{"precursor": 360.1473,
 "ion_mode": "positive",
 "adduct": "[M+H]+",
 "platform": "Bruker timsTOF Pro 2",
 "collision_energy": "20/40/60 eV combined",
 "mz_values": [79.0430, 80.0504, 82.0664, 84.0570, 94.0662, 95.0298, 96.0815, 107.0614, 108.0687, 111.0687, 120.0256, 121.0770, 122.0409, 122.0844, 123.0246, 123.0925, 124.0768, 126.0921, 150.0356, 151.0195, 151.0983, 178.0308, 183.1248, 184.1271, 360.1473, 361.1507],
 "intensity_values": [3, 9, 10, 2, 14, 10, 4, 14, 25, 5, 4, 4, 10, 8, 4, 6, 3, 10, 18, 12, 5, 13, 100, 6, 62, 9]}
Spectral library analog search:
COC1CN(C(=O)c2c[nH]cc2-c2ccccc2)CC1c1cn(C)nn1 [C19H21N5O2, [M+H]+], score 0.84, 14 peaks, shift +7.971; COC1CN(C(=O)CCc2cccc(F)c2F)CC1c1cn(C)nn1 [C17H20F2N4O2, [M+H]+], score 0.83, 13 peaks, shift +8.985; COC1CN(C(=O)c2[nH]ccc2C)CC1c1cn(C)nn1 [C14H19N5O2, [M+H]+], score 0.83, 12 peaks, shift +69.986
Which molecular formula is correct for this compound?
C17H18FN5O3
Assigned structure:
COC1CN(C(=O)Cc2noc3ccc(F)cc23)CC1c1cn(C)nn1
